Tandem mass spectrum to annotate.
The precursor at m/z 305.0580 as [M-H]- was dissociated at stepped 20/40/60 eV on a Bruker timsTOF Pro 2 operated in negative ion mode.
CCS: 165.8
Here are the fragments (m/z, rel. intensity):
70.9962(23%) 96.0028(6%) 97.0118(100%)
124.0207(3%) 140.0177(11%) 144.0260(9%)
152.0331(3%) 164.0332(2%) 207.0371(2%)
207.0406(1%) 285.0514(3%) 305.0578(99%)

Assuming [M-H]-, subtracting the adduct gives 305.0580 + 1.0073 = 306.0653 Da for the neutral.
Accurate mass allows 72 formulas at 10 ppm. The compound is C12H13F3N2O2S (+1.0 ppm, 6 rings plus double bonds).
Annotated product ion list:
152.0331 C5H5F3NO-, loss of C7H7NOS
140.0177 C6H6NOS-, loss of C6H6F3NO
97.0118 C5H5S-, loss of C7H7F3N2O2
Final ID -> Cc1ccsc1C(=O)NC1CC(=O)N(CC(F)(F)F)C1 | C12H13F3N2O2S
